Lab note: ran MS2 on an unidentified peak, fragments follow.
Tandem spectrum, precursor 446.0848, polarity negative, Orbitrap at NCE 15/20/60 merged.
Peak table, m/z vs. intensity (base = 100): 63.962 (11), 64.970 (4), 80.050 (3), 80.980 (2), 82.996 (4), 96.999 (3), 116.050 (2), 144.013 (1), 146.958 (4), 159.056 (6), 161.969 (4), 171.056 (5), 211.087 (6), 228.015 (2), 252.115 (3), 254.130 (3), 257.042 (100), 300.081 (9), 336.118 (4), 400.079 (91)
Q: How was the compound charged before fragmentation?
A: [M+HCOO]-
Q: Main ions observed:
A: 400.079 C19H18N3O3S2-, 300.081 C15H14N3O2S-, 257.042 C10H13N2O2S2-, 159.056 C9H7N2O-, 63.962 O2S-
Q: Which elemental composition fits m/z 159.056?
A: C9H7N2O-
Q: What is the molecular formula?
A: C19H19N3O3S2
Q: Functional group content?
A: amide, sulfonamide, benzene ring, indole, piperidine, pyrrolidine, thiophene
Q: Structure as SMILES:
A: O=C(c1ccc2cc[nH]c2c1)N1CC2CC1CC2NS(=O)(=O)c1cccs1
